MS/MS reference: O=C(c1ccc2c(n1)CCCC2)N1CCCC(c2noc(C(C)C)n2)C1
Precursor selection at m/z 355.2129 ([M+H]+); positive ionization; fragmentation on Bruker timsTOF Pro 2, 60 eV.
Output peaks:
77.040[5.1]; 79.056[6.7]; 91.055[4.0]; 103.055[3.8] <C8H7+>; 104.050[12.0] <C7H6N+>; 105.071[27.0]; 115.055[21.0] <C9H7+>; 117.058[47.6] <C8H7N+>; 130.066[10.8] <C9H8N+>; 131.073[7.8] <C9H9N+>; 132.081[100.0] <C9H10N+>; 150.092[2.4] <C9H12NO+>
Collision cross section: 187.6
